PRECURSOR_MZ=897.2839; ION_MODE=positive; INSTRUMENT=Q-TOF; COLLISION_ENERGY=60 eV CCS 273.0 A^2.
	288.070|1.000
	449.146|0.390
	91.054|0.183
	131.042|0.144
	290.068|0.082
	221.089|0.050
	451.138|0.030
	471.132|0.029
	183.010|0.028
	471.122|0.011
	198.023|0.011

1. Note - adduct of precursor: [2M+H]+
2. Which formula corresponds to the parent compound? C21H22F2N4O3S
3. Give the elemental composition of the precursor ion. C42H45F4N8O6S2+
4. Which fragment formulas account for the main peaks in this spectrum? 91.054 C7H7+
5. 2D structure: Cc1ccc(S(=O)(=O)NCc2ccccc2)cc1C(=O)N(C)Cc1nccn1C(F)F
